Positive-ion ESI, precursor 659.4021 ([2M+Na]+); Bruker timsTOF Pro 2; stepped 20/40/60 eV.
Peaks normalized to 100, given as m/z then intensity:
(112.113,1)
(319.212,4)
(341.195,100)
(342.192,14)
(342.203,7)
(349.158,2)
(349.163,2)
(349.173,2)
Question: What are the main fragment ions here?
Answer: 341.195 C17H26N4NaO2+
Question: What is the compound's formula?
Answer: C17H26N4O2
Question: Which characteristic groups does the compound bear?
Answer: amide, alcohol, pyrrolidine
Question: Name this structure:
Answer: 4-{2-[6-(dimethylamino)pyridazin-3-yl]pyrrolidine-1-carbonyl}cyclohexan-1-ol
Question: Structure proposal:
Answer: C1CC(O)CCC1C(=O)N1CCCC1c1ccc(N(C)C)nn1
